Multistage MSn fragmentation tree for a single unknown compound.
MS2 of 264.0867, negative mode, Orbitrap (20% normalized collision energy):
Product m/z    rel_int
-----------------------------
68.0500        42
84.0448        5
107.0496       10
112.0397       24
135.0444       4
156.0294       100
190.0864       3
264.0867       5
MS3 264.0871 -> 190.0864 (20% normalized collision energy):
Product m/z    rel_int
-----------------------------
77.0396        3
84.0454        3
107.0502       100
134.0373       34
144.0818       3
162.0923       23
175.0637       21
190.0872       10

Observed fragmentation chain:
C13H14NO5- -(C2H2O3)-> C11H12NO2-
Precursor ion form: [M-H]-. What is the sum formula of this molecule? C13H15NO5. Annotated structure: O1CCN(C(=O)OCc2ccccc2)C(C(=O)O)C1.
